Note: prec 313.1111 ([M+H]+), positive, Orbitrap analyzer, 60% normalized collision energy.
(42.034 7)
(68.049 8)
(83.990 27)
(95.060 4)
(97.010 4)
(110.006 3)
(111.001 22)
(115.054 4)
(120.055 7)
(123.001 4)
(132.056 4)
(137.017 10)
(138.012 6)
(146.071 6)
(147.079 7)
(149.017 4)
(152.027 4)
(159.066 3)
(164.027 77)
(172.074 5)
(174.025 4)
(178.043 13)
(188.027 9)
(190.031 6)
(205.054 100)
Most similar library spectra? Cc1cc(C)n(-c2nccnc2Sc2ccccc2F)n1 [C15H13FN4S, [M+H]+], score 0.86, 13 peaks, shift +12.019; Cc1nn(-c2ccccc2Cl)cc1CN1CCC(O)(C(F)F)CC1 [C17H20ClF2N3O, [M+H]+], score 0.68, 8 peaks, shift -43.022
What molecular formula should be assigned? C16H16N4OS
Annotated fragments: 205.054 C9H9N4S+; 190.031 C8H6N4S+; 188.027 C9H6N3S+; 174.025 C9H6N2S+; 172.074 C9H8N4+; 111.001 C4H3N2S+; 97.010 C5H5S+; 95.060 C5H7N2+
Assigned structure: COc1ccc(Sc2nccnc2-n2nc(C)cc2C)cc1
